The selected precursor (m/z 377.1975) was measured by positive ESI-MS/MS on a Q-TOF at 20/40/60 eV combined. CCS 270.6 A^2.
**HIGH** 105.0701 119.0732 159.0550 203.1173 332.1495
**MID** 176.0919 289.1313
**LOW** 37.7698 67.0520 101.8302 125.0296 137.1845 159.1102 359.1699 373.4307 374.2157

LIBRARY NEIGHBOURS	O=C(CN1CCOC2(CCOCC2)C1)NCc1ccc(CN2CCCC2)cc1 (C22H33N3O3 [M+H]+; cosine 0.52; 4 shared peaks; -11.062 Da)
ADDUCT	[M+H]+
FORMULA	C22H24N4O2
PRECURSOR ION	C22H25N4O2+
SMILES	CC(=O)N1CCc2cc(NC(C)c3nnc(-c4ccc(C)c(C)c4)o3)ccc21
NAME	1-[5-({1-[5-(3,4-dimethylphenyl)-1,3,4-oxadiazol-2-yl]ethyl}amino)-2,3-dihydro-1H-indol-1-yl]ethan-1-one
